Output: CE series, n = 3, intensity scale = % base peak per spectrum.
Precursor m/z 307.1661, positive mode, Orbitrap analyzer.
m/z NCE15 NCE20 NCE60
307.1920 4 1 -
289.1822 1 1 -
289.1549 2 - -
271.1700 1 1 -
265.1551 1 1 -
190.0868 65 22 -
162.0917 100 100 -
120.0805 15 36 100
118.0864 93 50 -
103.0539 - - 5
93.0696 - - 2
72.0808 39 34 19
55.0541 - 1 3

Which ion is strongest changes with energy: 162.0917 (C10H12NO+) at the low end, 120.0805 (C8H10N+) at the high end.
ADDUCT	[M+H]+
FORMULA	C16H22N2O4
NAME	acetyl-phenylalanylvaline
SMILES	CC(=O)NC(Cc1ccccc1)C(=O)NC(C(=O)O)C(C)C
